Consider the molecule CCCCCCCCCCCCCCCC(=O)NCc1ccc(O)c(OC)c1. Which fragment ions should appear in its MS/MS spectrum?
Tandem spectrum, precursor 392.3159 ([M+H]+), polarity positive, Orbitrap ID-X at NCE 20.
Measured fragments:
low abundance: 239.2365
less abundant: 268.2635
abundant: 137.0592
